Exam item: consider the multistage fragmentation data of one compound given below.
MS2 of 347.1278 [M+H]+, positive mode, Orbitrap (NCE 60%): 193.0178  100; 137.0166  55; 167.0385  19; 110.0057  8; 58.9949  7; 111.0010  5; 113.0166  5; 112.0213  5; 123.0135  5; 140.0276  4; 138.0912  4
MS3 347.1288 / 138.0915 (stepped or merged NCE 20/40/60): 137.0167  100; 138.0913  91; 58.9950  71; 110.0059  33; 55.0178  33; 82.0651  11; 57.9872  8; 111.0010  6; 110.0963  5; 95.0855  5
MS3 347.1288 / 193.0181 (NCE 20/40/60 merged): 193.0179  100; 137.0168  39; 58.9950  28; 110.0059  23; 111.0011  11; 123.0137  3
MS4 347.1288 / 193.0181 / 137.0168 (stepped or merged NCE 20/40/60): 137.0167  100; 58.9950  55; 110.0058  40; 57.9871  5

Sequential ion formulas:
C15H19N6O2S+, minus C7H7N5OS gives C8H12NO+
C15H19N6O2S+, minus C8H14N2O gives C7H5N4OS+, minus CN2O gives C6H5N2S+
Q: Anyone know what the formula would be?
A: C15H18N6O2S
Q: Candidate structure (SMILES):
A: O=C1CCC(NC(=O)Nc2cn[nH]c2-c2nccs2)C2(CCC2)N1
